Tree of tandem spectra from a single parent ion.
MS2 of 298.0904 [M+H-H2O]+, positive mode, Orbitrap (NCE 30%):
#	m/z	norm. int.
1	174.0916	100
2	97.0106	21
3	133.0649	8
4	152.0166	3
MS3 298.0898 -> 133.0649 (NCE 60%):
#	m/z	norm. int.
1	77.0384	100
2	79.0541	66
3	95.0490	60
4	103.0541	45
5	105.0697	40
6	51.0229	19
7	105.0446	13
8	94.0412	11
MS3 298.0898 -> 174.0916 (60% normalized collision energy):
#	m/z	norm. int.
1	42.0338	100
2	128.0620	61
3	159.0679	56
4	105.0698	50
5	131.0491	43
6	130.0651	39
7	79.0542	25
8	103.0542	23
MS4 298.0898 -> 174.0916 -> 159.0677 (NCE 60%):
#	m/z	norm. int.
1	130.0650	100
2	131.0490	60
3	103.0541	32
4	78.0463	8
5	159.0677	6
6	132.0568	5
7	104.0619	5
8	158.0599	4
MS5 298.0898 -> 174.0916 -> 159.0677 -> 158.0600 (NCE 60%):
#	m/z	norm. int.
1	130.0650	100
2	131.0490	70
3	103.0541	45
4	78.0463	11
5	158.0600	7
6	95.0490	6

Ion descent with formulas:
C17H16NO2S+ -(C8H7NOS)-> C9H9O+
C17H16NO2S+ -(C6H4OS)-> C11H12NO+ -(CH3)-> C10H9NO+ -(H)-> C10H8NO+
FORMULA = C17H17NO3S
SMILES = CC(O)(CNC(=O)Cc1ccsc1)c1cc2ccccc2o1
